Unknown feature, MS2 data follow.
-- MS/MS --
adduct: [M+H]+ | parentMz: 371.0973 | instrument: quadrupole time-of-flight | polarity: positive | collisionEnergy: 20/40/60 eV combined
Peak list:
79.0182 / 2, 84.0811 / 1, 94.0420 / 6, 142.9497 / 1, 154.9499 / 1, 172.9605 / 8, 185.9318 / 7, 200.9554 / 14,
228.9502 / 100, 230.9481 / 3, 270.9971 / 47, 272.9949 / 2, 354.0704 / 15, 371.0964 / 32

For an [M+H]+ ion, the uncharged species has mass 371.0973 - 1.0073 = 370.0900 Da.
Allowing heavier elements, C16H23BrN2O3 fits at +2.2 ppm (RDBE 6).
Main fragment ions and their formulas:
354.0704 C16H21BrNO3+, loss of ammonia (H3N)
270.9971 C11H12BrO3+, loss of C5H12N2
228.9502 C8H6BrO3+, loss of C8H18N2
200.9554 C7H6BrO2+, loss of C9H18N2O
172.9605 C6H6BrO+, loss of C10H18N2O2
94.0420 C6H6O+, loss of C10H18BrN2O2
Annotation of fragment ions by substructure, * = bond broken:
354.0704 *C1CCCN(C(=O)c2cc(Br)c(OCCC)c(OC)c2)C1
270.9971 *C(=O)c1cc(Br)c(OCCC)c(OC)c1
228.9502 *Oc1c(Br)cc(C(*)=O)cc1OC
200.9554 *Oc1c(Br)cc(*)cc1OC
Record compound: 1-(3-bromo-5-methoxy-4-propoxybenzoyl)piperidin-3-amine [C16H23BrN2O3] CCCOc1c(Br)cc(C(=O)N2CCCC(N)C2)cc1OC
